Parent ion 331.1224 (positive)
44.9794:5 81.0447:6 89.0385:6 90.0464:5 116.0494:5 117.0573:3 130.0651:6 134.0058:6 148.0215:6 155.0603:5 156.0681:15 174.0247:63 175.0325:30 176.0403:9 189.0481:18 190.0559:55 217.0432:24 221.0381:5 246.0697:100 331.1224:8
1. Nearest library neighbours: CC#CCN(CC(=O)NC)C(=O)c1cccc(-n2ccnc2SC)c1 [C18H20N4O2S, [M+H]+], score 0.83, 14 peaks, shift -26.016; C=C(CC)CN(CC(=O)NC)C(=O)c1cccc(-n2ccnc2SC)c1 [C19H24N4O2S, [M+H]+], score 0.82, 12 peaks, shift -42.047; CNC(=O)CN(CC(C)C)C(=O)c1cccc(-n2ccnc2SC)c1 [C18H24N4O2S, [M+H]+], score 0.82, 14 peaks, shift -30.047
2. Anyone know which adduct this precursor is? [M+H]+
3. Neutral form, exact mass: 330.1150
4. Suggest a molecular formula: C16H18N4O2S
5. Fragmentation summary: 246.0697 C12H12N3OS+, 217.0432 C11H9N2OS+, 190.0559 C10H10N2S+, 189.0481 C10H9N2S+, 176.0403 C9H8N2S+, 175.0325 C9H7N2S+, 174.0247 C9H6N2S+, 89.0385 C7H5+
6. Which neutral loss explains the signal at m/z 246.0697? C4H7NO
7. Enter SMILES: C=CCNC(=O)CNC(=O)c1cccc(-n2ccnc2SC)c1
8. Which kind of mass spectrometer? Orbitrap ID-X, MSn scans merged into one pseudo-MS2
9. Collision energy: merged NCE 20/30/40/60
